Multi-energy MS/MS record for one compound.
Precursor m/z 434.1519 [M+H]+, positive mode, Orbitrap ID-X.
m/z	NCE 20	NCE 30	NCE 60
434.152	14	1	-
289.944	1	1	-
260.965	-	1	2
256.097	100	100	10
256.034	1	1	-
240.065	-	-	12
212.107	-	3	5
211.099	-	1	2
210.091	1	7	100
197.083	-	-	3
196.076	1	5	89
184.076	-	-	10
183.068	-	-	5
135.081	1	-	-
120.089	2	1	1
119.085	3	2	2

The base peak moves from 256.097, C15H14NO3+, at the lowest energy to 210.091, C14H12NO+, at the highest.
Write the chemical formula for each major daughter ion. 256.097 C15H14NO3+; 240.065 C14H10NO3+; 210.091 C14H12NO+; 196.076 C13H10NO+; 184.076 C12H10NO+
What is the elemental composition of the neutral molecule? C26H24ClNO3
Putative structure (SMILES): CC(Oc1ccc2ncc(C=CC(=O)O)c(C3CC3)c2c1)c1c(Cl)cccc1C1CC1
